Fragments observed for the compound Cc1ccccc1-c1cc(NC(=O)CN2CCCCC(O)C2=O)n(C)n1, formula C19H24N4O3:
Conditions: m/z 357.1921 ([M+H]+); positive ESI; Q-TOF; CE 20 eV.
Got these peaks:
357.1928:100[C19H25N4O3+] 188.1190:82[C11H14N3+] 170.0818:34[C8H12NO3+] 142.0868:13[C7H12NO2+] 114.0919:4[C6H12NO+]
Ion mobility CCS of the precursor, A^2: 190.9
